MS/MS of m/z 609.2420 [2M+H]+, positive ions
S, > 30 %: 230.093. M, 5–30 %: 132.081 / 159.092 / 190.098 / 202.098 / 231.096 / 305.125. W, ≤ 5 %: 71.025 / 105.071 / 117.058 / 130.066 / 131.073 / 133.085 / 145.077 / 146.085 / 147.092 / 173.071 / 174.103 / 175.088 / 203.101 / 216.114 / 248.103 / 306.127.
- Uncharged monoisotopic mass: 304.1172
- Deduce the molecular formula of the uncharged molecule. C14H16N4O4
- Fragmentation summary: 230.093 C12H12N3O2+; 202.098 C11H12N3O+; 190.098 C10H12N3O+; 173.071 C10H9N2O+
- rdbe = 9
- Canonical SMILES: Cc1ccc(C)c(-n2cnc(=O)n2CC(=O)NCC(=O)O)c1
- Compound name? 2-{2-[2-(2,5-dimethylphenyl)-5-oxo-2,5-dihydro-1H-1,2,4-triazol-1-yl]acetamido}acetic acid
- MS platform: Bruker timsTOF Pro 2
- Which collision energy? 60 eV
- Collision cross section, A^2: 240.0
